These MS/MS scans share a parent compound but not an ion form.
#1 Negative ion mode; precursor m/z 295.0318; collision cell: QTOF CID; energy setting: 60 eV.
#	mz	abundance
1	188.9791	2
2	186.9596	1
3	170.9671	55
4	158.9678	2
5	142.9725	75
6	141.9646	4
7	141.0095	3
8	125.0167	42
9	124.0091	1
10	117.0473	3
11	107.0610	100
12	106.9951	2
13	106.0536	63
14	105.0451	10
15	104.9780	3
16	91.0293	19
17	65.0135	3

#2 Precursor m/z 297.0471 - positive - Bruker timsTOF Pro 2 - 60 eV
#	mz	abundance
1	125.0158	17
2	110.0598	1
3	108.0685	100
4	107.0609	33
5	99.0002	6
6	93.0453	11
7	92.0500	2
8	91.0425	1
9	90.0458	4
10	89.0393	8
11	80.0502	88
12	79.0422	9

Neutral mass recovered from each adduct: 296.0391 from 295.0318 as [M-H]-, 296.0398 from 297.0471 as [M+H]+.
{"formula": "C13H13ClN2O2S", "fragments": "from the [M-H]- precursor, 170.9671 C7H4ClOS-; 142.9725 C6H4ClS-; 125.0167 C7H6Cl-; 107.0610 C6H7N2-; 106.0536 C6H6N2-", "name": "4-chloro-2-methyl-N-(3-methylpyridin-4-yl)benzene-1-sulfonamide", "smiles": "Cc1cnccc1NS(=O)(=O)c1ccc(Cl)cc1C"}
